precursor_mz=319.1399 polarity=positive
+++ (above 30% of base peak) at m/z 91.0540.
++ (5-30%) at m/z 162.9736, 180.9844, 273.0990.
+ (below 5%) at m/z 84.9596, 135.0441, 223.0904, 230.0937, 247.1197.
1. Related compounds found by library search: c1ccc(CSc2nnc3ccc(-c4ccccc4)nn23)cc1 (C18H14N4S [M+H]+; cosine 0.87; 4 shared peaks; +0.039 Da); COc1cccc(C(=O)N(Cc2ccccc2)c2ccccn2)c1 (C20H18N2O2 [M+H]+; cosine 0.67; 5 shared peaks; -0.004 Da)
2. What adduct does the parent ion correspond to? [M+H]+
3. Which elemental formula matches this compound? C15H18N4O4
4. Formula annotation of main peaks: 273.0990 C13H13N4O3+; 247.1197 C12H15N4O2+; 91.0540 C7H7+
5. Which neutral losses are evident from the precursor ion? C2H6O (ethanol) to 273.0990
6. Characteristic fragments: 91.0540 = benzyl/tropylium
7. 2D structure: CCOC(=O)N(C)c1c(N)n(Cc2ccccc2)c(=O)[nH]c1=O
8. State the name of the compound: ethyl 6-amino-1-benzyl-2,4-dioxo-1,2,3,4-tetrahydro-5-pyrimidinyl(methyl)carbamate
9. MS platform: Orbitrap ID-X
10. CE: NCE 30
